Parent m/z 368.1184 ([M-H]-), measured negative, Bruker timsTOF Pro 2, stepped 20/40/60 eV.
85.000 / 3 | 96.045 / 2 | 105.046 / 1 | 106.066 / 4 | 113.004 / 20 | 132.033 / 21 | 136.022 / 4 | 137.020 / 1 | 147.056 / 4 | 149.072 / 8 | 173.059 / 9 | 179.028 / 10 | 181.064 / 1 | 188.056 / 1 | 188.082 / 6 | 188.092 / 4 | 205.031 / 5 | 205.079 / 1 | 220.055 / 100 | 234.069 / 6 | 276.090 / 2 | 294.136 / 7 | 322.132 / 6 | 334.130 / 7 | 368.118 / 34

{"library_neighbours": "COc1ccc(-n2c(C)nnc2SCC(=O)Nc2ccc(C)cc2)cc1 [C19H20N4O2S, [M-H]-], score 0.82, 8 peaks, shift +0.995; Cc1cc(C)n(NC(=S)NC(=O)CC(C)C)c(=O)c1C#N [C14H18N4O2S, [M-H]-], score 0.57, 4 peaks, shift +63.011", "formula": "C18H19N5O2S", "fragments": "234.069 C11H12N3OS-; 220.055 C10H10N3OS-; 188.082 C10H10N3O-; 179.028 C8H7N2OS-; 149.072 C8H9N2O-; 147.056 C8H7N2O-", "smiles": "COc1ccc(-n2c(C)nnc2SCC(=O)NCc2cccnc2)cc1"}
